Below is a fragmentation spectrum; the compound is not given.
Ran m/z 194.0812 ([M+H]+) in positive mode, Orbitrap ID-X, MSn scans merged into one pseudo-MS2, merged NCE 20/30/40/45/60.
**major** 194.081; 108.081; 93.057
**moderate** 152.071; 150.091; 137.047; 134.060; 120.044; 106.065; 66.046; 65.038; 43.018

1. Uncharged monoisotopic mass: 193.0739
2. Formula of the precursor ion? C10H12NO3+
3. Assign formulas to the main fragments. 108.081 C7H10N+; 106.065 C7H8N+; 93.057 C6H7N+
4. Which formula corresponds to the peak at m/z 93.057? C6H7N+
5. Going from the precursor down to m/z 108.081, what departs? C3H2O3
6. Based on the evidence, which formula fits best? C10H11NO3
7. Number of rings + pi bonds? 6
8. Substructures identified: carboxylic acid; amide; benzene ring
9. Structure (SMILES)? CC(=O)N(C)c1ccc(C(=O)O)cc1
